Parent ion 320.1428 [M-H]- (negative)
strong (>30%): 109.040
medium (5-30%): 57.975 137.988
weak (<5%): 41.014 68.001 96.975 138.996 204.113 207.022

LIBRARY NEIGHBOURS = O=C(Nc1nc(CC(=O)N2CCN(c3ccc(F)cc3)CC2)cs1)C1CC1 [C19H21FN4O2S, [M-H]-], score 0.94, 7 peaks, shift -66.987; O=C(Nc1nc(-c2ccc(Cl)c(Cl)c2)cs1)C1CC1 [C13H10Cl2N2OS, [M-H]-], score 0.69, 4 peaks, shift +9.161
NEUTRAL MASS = 321.1511
CANDIDATE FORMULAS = C11H24ClN7S (-0.5 ppm), C18H24ClNO2 (+1.6 ppm), C9H20FN9OS (+1.6 ppm), C17H24NO3P (+2.2 ppm), C16H23N3O2S (-3.2 ppm); 16 CHNOPSFCl formulas within 5 ppm
FORMULA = C16H23N3O2S
FRAGMENTS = 207.022 C9H7N2O2S-, 137.988 C5H2N2OS-
RDBE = 7
SMILES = CCC1CCCCN1C(=O)Cc1csc(NC(=O)C2CC2)n1
INSTRUMENT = Orbitrap ID-X
COLLISION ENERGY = NCE 60%
